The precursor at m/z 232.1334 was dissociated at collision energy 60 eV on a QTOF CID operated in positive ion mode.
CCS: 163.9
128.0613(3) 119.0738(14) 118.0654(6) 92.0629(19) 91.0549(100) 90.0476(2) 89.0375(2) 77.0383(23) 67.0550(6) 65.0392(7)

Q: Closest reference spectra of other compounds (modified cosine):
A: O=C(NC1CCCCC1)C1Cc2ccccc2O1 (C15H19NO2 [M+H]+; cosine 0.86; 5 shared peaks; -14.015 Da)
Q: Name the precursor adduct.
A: [M+H-CH3OH]+
Q: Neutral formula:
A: C15H21NO3
Q: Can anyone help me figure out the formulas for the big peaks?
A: 119.0738 C8H9N+, 118.0654 C8H8N+, 92.0629 C7H8+, 91.0549 C7H7+, 77.0383 C6H5+, 67.0550 C5H7+, 65.0392 C5H5+
Q: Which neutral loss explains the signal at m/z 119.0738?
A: C6H9O2
Q: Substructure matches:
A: amide; methoxy; benzene ring
Q: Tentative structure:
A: C1COCCC1C(=O)NCc1ccc(COC)cc1
